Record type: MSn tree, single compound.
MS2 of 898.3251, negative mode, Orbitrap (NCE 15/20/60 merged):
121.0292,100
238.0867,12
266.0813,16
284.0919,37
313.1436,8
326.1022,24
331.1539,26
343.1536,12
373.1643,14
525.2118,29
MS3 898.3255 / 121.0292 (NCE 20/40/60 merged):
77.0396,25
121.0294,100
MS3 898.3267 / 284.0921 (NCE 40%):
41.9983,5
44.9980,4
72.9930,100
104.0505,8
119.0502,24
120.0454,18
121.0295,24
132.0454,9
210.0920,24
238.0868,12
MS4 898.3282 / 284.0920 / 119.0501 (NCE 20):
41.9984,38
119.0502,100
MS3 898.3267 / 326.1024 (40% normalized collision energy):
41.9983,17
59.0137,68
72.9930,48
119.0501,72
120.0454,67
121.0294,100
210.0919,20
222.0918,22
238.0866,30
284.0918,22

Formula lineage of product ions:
C48H52NO16-, minus C41H47NO14 gives C7H5O2-
C48H52NO16-, minus C32H38O12 gives C16H14NO4-, minus C8H7NO3 gives C8H7O-
Adduct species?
[M+HCOO]-
State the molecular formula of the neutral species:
C47H51NO14
Compound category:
Prenol lipids / Diterpenoids
Annotation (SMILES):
CC(=O)OC1C(=O)C2(C)C(O)CC3OCC3(OC(C)=O)C2C(OC(=O)c2ccccc2)C2(O)CC(OC(=O)C(O)C(NC(=O)c3ccccc3)c3ccccc3)C(C)=C1C2(C)C
Record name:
7-Epitaxol
